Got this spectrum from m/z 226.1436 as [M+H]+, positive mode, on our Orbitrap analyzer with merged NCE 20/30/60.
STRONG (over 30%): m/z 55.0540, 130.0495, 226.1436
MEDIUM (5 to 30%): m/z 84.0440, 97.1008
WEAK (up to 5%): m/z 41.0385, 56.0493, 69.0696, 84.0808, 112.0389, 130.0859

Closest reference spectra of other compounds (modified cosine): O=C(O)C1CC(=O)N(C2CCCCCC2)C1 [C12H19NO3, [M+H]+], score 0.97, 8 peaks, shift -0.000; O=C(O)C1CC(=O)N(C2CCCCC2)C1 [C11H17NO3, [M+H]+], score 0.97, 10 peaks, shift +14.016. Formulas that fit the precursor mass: C10H21F2NS (+0.2 ppm), C12H19NO3 (-0.8 ppm), C7H20ClN5O (+3.0 ppm), C6H20N5O2P (+3.8 ppm). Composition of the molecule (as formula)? C12H19NO3. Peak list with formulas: 130.0859 C6H12NO2+; 130.0495 C5H8NO3+; 112.0389 C5H6NO2+; 97.1008 C7H13+; 84.0440 C4H6NO+; 69.0696 C5H9+; 56.0493 C3H6N+; 55.0540 C4H7+. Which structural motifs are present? carboxylic acid, lactam. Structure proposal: C1C(=O)N(C2CCC(C)CC2)CC1C(=O)O.
